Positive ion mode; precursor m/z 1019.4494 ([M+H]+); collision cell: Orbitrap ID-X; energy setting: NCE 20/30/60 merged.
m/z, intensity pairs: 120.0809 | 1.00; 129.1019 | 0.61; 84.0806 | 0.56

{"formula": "C49H66N10O10S2", "name": "Octreotide", "smiles": "CC(O)C(CO)NC(=O)C1CSSCC(NC(=O)C(N)Cc2ccccc2)C(=O)NC(Cc2ccccc2)C(=O)NC(Cc2c[nH]c3ccccc23)C(=O)NC(CCCCN)C(=O)NC(C(C)O)C(=O)N1"}
